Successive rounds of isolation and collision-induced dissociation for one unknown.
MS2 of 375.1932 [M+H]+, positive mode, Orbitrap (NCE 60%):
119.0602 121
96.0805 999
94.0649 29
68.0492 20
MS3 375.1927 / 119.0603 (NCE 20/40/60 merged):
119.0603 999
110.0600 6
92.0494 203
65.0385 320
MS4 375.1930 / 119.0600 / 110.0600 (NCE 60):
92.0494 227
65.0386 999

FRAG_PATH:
C21H23N6O+, minus C14H16N4O gives C7H7N2+
formula: C21H22N6O
smiles: CN1CCC(NC(=O)Nc2ccc(C#N)cc2)CC1c1nc2ccccc2[nH]1
name: Glasdegib
